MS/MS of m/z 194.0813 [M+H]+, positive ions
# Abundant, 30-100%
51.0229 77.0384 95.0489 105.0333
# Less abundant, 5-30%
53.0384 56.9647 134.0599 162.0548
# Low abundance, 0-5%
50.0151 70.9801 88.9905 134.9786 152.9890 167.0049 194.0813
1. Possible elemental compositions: C10H11NO3 (+0.7 ppm), C8H13F2NS (+1.8 ppm)
2. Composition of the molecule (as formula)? C10H11NO3
3. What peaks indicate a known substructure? 105.0333 = benzoyl, 77.0384 = phenyl
4. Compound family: Benzene and substituted derivatives
5. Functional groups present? carboxylic acid, amide, benzene ring
6. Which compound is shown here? N-Benzoyl-DL-alanine
7. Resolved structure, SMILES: C(=O)(O)C(C)NC(=O)c1ccccc1
8. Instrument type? Orbitrap ID-X, MSn scans merged into one pseudo-MS2
9. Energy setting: NCE 15/20/40/60 merged
